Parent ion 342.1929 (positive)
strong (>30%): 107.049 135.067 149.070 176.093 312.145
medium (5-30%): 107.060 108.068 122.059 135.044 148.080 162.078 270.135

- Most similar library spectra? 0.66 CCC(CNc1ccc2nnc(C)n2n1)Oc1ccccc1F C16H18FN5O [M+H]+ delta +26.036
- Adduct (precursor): [M+H]+
- Neutral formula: C18H23N5O2
- Anyone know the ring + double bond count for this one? 10
- Output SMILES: CCOc1cc(CCCNc2ccc3nnc(C)n3n2)ccc1OC
- MS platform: Bruker timsTOF Pro 2
- Energy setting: 60 eV
- CCS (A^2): 173.7
